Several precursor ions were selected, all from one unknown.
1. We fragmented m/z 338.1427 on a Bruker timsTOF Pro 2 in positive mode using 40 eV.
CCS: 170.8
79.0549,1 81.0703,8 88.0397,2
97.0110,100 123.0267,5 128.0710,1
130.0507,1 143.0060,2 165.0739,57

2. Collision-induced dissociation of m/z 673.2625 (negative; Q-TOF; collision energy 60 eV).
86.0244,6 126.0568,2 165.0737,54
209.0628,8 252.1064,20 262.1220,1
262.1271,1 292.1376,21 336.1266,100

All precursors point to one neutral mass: 337.1354 from 338.1427 as [M+H]+, 337.1349 from 673.2625 as [2M-H]-.
formula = C17H23NO4S
fragments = from the [2M-H]- precursor, 336.1266 C17H22NO4S-, 292.1376 C16H22NO2S-, 252.1064 C13H18NO2S-, 209.0628 C11H13O2S-, 165.0737 C10H13S-
smiles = O=C(O)CC1CN(C(=O)C2(c3cccs3)CCCCC2)CCO1
